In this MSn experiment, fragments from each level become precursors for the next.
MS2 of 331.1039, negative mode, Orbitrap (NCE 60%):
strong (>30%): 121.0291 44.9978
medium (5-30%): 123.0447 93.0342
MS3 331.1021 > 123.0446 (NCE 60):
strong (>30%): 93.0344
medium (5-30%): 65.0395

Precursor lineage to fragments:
C14H19O9- -(C7H12O7)-> C7H7O2-
{"adduct": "[M+HCOO]-", "formula": "C13H18O7", "class": "Organooxygen compounds / Carbohydrates and carbohydrate conjugates", "np_class": "Shikimates and Phenylpropanoids / Phenolic acids (C6-C1)", "name": "salicin", "smiles": "OCc1ccccc1OC1OC(CO)C(O)C(O)C1O"}
